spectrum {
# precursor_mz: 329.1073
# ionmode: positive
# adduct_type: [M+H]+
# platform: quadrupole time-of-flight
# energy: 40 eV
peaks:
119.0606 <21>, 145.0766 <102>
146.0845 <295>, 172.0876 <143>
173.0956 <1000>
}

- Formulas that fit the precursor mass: C9H16N10S2 (-0.2 ppm), C16H16N4O2S (+1.9 ppm), C12H24O6S2 (-4.3 ppm), C13H18Cl2N6 (+9.2 ppm); 72 CHNOPSFCl formulas within 10 ppm
- Which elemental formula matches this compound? C16H16N4O2S
- What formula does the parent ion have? C16H17N4O2S+
- To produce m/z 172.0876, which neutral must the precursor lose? C6H7NO2S
- Double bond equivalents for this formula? 11
- Structure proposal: Cc1ccc(S(=O)(=O)Nc2cccc(-c3nccn3C)c2)cn1
